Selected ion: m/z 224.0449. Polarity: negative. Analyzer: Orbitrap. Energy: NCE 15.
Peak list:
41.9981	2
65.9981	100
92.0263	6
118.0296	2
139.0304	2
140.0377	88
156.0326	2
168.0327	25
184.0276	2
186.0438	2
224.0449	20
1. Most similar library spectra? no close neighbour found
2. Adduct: [M]-
3. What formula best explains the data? C10H4N6O
4. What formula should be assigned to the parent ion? C10H4N6O-
5. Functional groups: ketone; benzene ring
6. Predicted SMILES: O=C1c2ccccc2-c2nn3nnnc3nc21
